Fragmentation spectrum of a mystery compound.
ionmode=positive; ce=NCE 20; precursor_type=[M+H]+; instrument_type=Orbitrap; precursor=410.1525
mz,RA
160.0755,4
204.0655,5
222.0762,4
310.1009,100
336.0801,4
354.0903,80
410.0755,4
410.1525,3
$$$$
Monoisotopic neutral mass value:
409.1460
Determine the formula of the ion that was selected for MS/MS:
C22H24N3O3S+
Fragment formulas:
354.0903 C18H16N3O3S+, 336.0801 C18H14N3O2S+, 310.1009 C17H16N3OS+, 204.0655 C11H10NO3+, 160.0755 C10H10NO+
Formula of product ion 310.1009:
C17H16N3OS+
Neutral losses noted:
C4H8 (butene) to 354.0903, C5H8O2 (a Boc group, as isobutene + CO2) to 310.1009
What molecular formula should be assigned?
C22H23N3O3S
Count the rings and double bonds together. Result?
13
Which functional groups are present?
amide, carbamate, benzene ring, thiazole
Compound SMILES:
CC(C)(C)OC(=O)N1CCc2cccc(C(=O)Nc3nc4ccccc4s3)c2C1
